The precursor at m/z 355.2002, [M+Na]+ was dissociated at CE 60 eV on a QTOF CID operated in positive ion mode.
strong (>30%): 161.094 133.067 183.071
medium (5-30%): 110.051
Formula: C19H28N2O3
Groups: methoxy; urea; benzene ring; morpholine
Smiles: COCC(Cc1ccccc1)NC(=O)N1CC2(CCC2)OCC1C
Name: N-(1-methoxy-3-phenylpropan-2-yl)-7-methyl-5-oxa-8-azaspiro[3.5]nonane-8-carboxamide
